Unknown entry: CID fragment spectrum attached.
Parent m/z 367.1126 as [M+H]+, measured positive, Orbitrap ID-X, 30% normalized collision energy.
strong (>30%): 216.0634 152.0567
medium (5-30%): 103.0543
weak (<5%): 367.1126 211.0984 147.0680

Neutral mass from [M+H]+: 367.1126 - 1.0073 = 366.1053 Da.
Of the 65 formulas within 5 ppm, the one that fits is C15H13F3N6O2 (+0.3 ppm, RDBE 11).
Peak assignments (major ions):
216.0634 C10H9F3NO+, loss of C5H5N5O
152.0567 C5H6N5O+, loss of C10H8F3NO
103.0543 C8H7+, loss of C7H7F3N6O2
Give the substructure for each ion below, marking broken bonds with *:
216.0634 *Cc1ccc(CNC(=O)C(F)(F)F)cc1
152.0567 *Oc1nc(N)nc2nc[nH]c12
103.0543 *Cc1ccc(C*)cc1
Our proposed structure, Nc1nc(OCc2ccc(CNC(=O)C(F)(F)F)cc2)c2[nH]cnc2n1, matches the formula C15H13F3N6O2.
